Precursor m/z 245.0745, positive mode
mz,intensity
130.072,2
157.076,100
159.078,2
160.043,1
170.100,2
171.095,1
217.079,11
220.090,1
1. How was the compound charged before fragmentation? [M+H-NH3]+
2. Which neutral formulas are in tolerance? C13H15N3OS (+0.7 ppm), C8H15F4N3S (+5.7 ppm), C13H12FN3O2 (+9.3 ppm); 23 CHNOPSFCl formulas within 10 ppm
3. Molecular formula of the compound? C13H15N3OS
4. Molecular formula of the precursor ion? C13H13N2OS+
5. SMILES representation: c1ccc(-n2ccc(CSC(C)C(N)=O)n2)cc1
6. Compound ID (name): 2-{[(1-phenyl-1H-pyrazol-3-yl)methyl]sulfanyl}propanamide
7. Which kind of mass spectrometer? Bruker timsTOF Pro 2
8. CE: 20 eV
9. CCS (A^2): 148.4
